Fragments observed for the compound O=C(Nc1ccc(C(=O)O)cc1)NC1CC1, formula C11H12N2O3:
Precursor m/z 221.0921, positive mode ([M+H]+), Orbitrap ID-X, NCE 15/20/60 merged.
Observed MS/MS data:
Low abundance (up to 5%): 42.034 [C2H4N+], 65.038, 108.044 [C6H6NO+] | Less abundant (5 to 30%): 41.038 [C3H5+], 43.042 [C2H5N+] | Abundant (over 30%): 58.065 [C3H8N+]
